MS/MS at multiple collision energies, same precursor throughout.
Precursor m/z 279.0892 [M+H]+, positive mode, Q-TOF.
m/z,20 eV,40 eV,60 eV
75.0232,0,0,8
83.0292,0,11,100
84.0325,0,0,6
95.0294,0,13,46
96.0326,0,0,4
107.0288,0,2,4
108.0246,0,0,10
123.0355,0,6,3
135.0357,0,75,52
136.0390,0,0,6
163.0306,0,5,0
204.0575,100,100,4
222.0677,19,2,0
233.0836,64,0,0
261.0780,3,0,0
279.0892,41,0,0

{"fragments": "233.0836 C11H10FN4O+, 204.0575 C10H7FN3O+, 95.0294 C6H4F+", "formula": "C12H11FN4O3", "smiles": "Cc1nc(C(=O)NCC(=O)O)nn1-c1ccc(F)cc1"}
